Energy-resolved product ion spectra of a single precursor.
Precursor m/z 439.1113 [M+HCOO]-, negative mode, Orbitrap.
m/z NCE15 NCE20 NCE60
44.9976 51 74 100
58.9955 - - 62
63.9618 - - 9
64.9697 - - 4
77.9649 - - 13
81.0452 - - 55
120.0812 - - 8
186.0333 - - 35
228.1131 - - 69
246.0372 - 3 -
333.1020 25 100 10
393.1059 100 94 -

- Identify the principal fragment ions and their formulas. 393.1059 C17H21N4O3S2-; 333.1020 C15H17N4O3S-; 228.1131 C13H14N3O-; 81.0452 C4H5N2-; 77.9649 NO2S-; 58.9955 C2H3S-
- Top-ranked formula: C17H22N4O3S2
- Proposed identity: N-(3,5-DIMETHYLPHENYL)-1-METHYL-3-(THIOMORPHOLINE-4-SULFONYL)-1H-PYRAZOLE-4-CARBOXAMIDE
- Structure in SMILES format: Cc1cc(C)cc(NC(=O)c2cn(C)nc2S(=O)(=O)N2CCSCC2)c1
